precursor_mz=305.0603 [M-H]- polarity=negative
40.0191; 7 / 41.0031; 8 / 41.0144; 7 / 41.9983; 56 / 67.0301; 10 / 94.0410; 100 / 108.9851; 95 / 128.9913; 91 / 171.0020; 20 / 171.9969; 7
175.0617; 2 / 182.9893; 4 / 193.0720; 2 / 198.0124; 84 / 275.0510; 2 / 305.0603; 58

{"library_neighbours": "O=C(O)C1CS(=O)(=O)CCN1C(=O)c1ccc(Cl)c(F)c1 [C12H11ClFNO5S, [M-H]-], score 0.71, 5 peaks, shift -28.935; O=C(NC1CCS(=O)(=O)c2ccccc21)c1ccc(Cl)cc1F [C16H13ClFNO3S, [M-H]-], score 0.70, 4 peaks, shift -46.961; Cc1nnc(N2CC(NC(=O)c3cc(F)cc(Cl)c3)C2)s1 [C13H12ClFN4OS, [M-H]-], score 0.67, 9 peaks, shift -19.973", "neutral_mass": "306.0684", "formula": "C14H12ClFN4O", "fragments": "198.0124 C9H6ClFNO-, 128.9913 C6H3ClF-, 108.9851 C6H2Cl-, 94.0410 C4H4N3-, 41.9983 CNO-", "diagnostic_ions": "41.9983 = cyanate", "smiles": "O=C(NC1CN(c2cnccn2)C1)c1cc(F)cc(Cl)c1", "instrument": "Orbitrap ID-X, MSn scans merged into one pseudo-MS2", "collision_energy": "merged NCE 20/30/40/60"}
